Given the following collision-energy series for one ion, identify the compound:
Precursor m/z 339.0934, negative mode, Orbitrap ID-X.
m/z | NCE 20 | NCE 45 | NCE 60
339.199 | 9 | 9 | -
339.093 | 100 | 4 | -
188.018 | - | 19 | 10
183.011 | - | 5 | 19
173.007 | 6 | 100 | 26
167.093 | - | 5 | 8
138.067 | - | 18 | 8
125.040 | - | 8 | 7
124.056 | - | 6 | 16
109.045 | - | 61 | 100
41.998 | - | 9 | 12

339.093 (C14H16FN4O3S-) rules the low-energy spectrum, and 109.045 (C7H6F-) rules the high-energy one.
Which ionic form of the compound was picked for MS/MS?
[M-H]-
Assigned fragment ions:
138.067 C6H8N3O-; 109.045 C7H6F-; 41.998 CNO-
Determine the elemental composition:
C14H17FN4O3S
Suggested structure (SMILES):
Cc1cc(F)cc(S(=O)(=O)N2CCCC(c3n[nH]c(=O)[nH]3)C2)c1
What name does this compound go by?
5-[1-(3-fluoro-5-methylbenzenesulfonyl)piperidin-3-yl]-2,3-dihydro-1H-1,2,4-triazol-3-one
